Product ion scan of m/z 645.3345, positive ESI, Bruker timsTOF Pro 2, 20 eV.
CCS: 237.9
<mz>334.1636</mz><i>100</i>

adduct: [2M+Na]+
formula: C16H25NO5
fragments: 334.1636 C16H25NNaO5+
